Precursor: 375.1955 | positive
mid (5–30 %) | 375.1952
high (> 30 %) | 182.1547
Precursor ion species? [M+H]+. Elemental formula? C20H27ClN4O. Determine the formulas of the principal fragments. 182.1547 C11H20NO+. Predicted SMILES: Cn1c(CN(CC2CCCO2)C2CCCC2)nnc1-c1ccc(Cl)cc1. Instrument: Bruker timsTOF Pro 2. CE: 20 eV. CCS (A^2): 197.1.
